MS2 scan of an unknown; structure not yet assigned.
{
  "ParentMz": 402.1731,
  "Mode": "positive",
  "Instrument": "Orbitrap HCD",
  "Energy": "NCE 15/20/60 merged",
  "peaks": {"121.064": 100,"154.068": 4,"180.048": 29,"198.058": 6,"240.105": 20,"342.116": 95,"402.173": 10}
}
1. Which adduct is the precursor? [M+H]+
2. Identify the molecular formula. C22H27NO4S
3. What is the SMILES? CCCOC(=O)c1c(NC(=O)CCc2ccc(OC)cc2)sc2c1CCCC2
4. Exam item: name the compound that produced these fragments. propyl 2-{[3-(4-methoxyphenyl)propanoyl]amino}-4,5,6,7-tetrahydro-1-benzothiophene-3-carboxylate
